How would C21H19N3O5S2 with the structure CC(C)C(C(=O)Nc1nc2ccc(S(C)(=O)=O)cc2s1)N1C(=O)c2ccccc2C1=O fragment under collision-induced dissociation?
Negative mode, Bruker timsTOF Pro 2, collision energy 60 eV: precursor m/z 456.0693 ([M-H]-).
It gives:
146.0252 999 C8H4NO2-
148.0105 594 C7H4N2S-
162.9965 45
211.9715 44
225.9885 62
226.9965 380
227.9949 21
Collision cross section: 213.0
